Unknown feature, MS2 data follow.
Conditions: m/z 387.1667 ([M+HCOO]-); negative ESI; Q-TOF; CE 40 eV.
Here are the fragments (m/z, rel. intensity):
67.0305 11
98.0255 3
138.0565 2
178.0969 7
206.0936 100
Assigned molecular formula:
C18H22N4O3
Connectivity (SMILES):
COc1ccc(N2CC(C(=O)NCCCn3cccn3)CC2=O)cc1
Name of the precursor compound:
1-(4-methoxyphenyl)-5-oxo-N-[3-(1H-pyrazol-1-yl)propyl]pyrrolidine-3-carboxamide
